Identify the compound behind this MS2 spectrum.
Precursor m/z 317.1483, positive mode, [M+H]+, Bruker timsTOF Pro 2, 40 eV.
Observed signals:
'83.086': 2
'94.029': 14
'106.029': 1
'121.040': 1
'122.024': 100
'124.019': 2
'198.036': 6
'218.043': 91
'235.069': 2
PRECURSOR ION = C15H20F3N2O2+
FORMULA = C15H19F3N2O2
GROUPS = amide, pyridine, trifluoromethyl
SMILES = CC(Oc1ncccc1C(=O)NCC1(C)CCC1)C(F)(F)F
